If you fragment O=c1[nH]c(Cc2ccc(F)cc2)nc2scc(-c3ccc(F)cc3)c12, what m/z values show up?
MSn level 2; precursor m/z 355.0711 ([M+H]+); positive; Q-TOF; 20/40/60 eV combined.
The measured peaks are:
> 109.0452:30 = C7H6F+
> 165.0174:11
> 202.0127:12
> 204.0135:8
> 220.0233:11
> 232.0233:46
> 259.0341:13 = C13H8FN2OS+
> 355.0719:100 = C19H13F2N2OS+
Collision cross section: 181.5
